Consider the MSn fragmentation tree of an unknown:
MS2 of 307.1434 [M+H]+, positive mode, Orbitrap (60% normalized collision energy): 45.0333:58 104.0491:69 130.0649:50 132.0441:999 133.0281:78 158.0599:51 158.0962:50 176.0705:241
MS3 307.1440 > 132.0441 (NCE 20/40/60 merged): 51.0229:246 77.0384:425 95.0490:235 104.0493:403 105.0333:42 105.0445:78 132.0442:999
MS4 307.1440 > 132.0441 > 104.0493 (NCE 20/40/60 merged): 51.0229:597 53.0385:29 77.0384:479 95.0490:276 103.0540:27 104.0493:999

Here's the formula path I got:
C19H19N2O2+ -(C11H13NO)-> C8H6NO+ -(CO)-> C7H6N+
1. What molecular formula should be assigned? C19H18N2O2
2. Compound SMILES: Cn1cc(C2c3ccccc3C(=O)N2CCO)c2ccccc21
